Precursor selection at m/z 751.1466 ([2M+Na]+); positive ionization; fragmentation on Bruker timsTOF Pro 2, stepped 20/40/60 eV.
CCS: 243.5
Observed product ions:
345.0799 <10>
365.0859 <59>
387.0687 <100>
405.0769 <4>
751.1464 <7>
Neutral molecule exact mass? 364.0783
Which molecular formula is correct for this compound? C16H11F3N4O3
What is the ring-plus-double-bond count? 12
